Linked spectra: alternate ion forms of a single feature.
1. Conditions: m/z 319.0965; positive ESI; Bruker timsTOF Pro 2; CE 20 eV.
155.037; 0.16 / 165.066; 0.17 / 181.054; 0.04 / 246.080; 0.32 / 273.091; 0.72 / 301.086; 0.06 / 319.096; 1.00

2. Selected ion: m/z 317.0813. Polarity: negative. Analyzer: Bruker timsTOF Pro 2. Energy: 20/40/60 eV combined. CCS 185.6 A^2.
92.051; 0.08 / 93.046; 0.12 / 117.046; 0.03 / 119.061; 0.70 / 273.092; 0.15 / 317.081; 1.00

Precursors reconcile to 318.0892 from 319.0965 as [M+H]+, 318.0886 from 317.0813 as [M-H]-.
{"formula": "C15H15ClN4O2", "fragments": "from the [M-H]- precursor, 273.092 C14H14ClN4-, 119.061 C7H7N2-, 93.046 C5H5N2-", "name": "6-[4-(3-chloropyridin-2-yl)piperazin-1-yl]pyridine-2-carboxylic acid", "smiles": "O=C(O)c1cccc(N2CCN(c3ncccc3Cl)CC2)n1"}
